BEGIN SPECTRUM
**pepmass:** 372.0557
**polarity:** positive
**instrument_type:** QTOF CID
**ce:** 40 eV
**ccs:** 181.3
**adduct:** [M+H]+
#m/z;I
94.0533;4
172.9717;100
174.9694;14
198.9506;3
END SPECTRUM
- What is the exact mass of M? 371.0481
- Candidate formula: C14H18BrN3O4
- Assign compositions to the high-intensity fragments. 172.9717 C5H6BrN2+; 94.0533 C5H6N2+
- Functional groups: ester, methoxy, urea, pyridine, aryl bromide
- Structure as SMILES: COC(=O)CC1(NC(=O)Nc2ccncc2Br)CCOCC1
- Name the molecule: methyl 2-(4-{[(3-bromopyridin-4-yl)carbamoyl]amino}oxan-4-yl)acetate
